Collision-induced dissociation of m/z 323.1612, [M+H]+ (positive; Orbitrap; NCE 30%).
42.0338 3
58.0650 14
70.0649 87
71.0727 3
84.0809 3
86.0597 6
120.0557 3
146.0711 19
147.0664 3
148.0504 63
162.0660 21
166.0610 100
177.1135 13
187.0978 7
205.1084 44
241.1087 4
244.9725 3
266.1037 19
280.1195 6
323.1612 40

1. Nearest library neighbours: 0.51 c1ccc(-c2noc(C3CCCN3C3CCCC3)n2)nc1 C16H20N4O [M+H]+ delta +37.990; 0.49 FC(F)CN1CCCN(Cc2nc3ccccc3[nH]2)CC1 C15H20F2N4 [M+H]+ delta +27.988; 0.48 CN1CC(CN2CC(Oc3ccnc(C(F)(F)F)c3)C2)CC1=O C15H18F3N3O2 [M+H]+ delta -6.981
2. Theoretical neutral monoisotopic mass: 322.1542
3. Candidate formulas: C17H18N6O (-0.9 ppm), C15H28FO2PS (+2.4 ppm), C15H27ClO5 (-2.4 ppm), C14H27FN2OS2 (-3.0 ppm), C14H24F2N2O2S (+3.9 ppm); 18 CHNOPSFCl formulas within 5 ppm
4. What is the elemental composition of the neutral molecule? C17H18N6O
5. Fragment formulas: 266.1037 C14H12N5O+, 146.0711 C8H8N3+, 70.0649 C4H8N+
6. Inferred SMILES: CN1CCN(c2ncncc2-c2nc(-c3ccccc3)no2)CC1
